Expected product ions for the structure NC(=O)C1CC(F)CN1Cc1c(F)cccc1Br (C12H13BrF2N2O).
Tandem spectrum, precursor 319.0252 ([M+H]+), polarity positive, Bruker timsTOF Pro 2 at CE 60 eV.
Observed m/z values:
107.0298:24 108.0375:50[C7H5F+] 186.9563:100
